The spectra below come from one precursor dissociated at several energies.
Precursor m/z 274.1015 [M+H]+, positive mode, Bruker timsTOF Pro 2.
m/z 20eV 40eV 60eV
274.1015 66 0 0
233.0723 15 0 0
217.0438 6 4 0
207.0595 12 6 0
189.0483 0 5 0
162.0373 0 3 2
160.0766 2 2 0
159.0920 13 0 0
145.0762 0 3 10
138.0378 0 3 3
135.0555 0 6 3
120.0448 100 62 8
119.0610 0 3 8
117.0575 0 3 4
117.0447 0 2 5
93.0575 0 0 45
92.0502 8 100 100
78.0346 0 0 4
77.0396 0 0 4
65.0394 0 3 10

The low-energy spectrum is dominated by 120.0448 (C7H6NO+), the high-energy spectrum by 92.0502 (C6H6N+).
Base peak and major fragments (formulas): 159.0920 C10H11N2+, 120.0448 C7H6NO+, 93.0575 C6H7N+, 92.0502 C6H6N+. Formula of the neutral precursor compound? C14H15N3OS. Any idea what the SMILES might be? Cc1ccc(C(=O)N(c2nc(C)cs2)C2CC2)cn1.
